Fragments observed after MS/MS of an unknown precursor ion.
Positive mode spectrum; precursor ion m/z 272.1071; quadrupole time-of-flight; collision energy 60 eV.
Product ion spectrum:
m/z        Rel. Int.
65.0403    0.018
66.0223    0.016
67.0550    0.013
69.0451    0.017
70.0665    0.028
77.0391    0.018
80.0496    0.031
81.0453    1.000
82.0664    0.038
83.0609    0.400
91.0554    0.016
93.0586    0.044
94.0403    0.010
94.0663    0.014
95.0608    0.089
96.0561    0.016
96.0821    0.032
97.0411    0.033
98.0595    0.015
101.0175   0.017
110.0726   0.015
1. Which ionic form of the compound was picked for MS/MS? [M+H]+
2. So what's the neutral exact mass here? 271.0991
3. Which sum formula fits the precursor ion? C11H18N3O3S+
4. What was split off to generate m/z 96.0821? C5H8N2O3S
5. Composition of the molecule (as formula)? C11H17N3O3S
6. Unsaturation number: 5
7. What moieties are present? sulfonamide; morpholine; pyrazole
8. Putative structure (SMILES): C1CC1C1CN(S(=O)(=O)c2ccnn2C)CCO1
9. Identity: 2-cyclopropyl-4-[(1-methyl-1H-pyrazol-5-yl)sulfonyl]morpholine
